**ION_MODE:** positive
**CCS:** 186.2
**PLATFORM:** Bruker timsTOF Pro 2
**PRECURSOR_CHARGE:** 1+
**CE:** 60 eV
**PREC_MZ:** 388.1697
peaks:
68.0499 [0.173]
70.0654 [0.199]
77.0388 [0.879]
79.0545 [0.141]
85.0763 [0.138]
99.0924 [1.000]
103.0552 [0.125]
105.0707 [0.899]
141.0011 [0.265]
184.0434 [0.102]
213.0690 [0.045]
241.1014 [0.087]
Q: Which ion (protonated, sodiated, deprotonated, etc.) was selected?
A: [M+H]+
Q: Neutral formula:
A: C20H25N3O3S
Q: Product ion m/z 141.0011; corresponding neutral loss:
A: C14H21N3O
Q: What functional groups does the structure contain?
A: sulfonamide, urea, benzene ring
Q: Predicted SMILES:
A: CC(NC(=O)N1CCCN(S(=O)(=O)c2ccccc2)CC1)c1ccccc1
